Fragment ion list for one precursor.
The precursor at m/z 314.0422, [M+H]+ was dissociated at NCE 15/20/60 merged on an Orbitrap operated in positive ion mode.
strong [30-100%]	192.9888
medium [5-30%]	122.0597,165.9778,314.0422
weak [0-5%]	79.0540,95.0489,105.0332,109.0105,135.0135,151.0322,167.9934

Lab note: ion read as [M+H]+, so M = 314.0422 - 1.0073 = 313.0349 Da.
41 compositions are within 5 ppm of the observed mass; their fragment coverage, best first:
C9H10F3N3O4S +1.6 ppm, 100%
C15H11N3OS2 +1.8 ppm, 100%
C12H12FN3O2S2 -1.8 ppm, 100%
Result: C15H11N3OS2 (+1.8 ppm, RDBE 12). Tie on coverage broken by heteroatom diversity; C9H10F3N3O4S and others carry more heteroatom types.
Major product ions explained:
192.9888 C8H5N2S2+, loss of C7H7NO
122.0597 C7H8NO+, loss of C8H4N2S2
105.0332 C7H5O+, loss of C8H7N3S2; benzoyl
Structural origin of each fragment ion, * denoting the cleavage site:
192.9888 *C(=S)Nc1nc2ccccc2s1
122.0597 *NC(=O)c1ccccc1
105.0332 *C(=O)c1ccccc1
Hence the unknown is O=C(NC(=S)Nc1nc2ccccc2s1)c1ccccc1, corresponding to C15H11N3OS2.
